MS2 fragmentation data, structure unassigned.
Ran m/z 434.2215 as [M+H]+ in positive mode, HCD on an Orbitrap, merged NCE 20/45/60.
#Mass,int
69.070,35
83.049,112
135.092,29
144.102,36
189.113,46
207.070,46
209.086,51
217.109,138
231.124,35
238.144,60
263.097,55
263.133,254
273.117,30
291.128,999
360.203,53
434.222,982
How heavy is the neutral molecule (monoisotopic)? 433.2148
What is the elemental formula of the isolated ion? C21H32N5O3S+
Assigned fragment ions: 360.203 C18H26N5O3+, 291.128 C14H19N4OS+, 263.133 C13H19N4S+, 263.097 C12H15N4OS+, 238.144 C13H20NO3+, 217.109 C11H13N4O+, 209.086 C9H13N4S+, 83.049 C5H7O+
Fragment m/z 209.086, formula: C9H13N4S+
Interpret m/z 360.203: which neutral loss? C3H6S
Elemental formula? C21H31N5O3S
Total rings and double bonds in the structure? 9
Assigned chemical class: Azaspirodecane derivatives
Which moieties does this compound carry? amide, aniline nitrogen, thioether, piperidine, pyrimidine
Resolved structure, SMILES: C1CN(c2ncc(N3CCC(C(=O)N4CCC5(CC4)OCCO5)CC3)cn2)CCS1
Compound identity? 8-{1-[2-(THIOMORPHOLIN-4-YL)PYRIMIDIN-5-YL]PIPERIDINE-4-CARBONYL}-1,4-DIOXA-8-AZASPIRO[4.5]DECANE
